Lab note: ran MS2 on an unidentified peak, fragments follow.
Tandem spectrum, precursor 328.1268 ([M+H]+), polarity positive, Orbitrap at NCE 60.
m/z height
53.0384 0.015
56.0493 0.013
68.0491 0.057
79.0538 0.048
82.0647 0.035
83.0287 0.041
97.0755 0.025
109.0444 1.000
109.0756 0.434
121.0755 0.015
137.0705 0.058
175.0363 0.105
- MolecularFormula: C15H16F3N3O2
- Tentative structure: n1c(C)cc(C)n1CC(=O)NCc1ccccc1OC(F)(F)F
